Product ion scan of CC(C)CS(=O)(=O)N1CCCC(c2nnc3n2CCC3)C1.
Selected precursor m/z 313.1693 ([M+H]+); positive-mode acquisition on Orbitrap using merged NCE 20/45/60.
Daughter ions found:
Mass       Abundance  Ion
--------------------------------
57.070     127        C4H9+
110.071    435        C5H8N3+
136.087    691        C7H10N3+
158.075    148
164.118    401        C9H14N3+
191.129    147        C10H15N4+
193.145    362        C10H17N4+
313.169    1000       C14H25N4O2S+
